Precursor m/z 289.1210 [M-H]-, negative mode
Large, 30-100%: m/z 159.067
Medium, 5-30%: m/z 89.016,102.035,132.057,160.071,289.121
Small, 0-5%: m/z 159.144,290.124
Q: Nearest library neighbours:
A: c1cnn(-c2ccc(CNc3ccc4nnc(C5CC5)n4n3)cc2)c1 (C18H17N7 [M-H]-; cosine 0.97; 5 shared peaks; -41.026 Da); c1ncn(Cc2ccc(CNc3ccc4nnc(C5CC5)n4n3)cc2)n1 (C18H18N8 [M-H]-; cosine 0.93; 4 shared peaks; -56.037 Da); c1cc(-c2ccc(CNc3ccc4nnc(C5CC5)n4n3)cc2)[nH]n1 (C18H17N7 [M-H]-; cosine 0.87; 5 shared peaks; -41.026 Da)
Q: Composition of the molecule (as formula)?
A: C16H14N6
Q: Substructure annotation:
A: nitrile, benzene ring
Q: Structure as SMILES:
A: N#Cc1ccc(CNc2ccc3nnc(C4CC4)n3n2)cc1
Q: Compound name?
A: 4-[({3-cyclopropyl-[1,2,4]triazolo[4,3-b]pyridazin-6-yl}amino)methyl]benzonitrile
Q: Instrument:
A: Bruker timsTOF Pro 2
Q: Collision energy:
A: 20/40/60 eV combined
Q: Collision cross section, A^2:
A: 172.8
